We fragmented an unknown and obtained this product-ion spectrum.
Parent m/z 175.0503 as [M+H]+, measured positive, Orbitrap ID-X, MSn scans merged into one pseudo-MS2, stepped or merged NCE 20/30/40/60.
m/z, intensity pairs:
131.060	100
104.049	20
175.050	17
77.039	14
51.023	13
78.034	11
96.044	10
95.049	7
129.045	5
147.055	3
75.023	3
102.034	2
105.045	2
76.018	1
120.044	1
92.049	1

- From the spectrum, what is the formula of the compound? C9H6N2O2
- Proposed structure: O=C(O)c1ccc2ccncc2n1
- Name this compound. 1,7-NAPHTHYRIDINE-2-CARBOXYLIC ACID
